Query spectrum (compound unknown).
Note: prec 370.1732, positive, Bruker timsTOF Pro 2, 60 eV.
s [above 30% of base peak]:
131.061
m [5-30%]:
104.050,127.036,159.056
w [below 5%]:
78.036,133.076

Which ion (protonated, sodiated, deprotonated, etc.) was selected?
[M+H]+
Which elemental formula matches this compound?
C21H21F2N3O
Which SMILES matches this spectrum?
O=C(Cc1c[nH]c2ncccc12)N(Cc1c(F)cccc1F)C1CCCC1
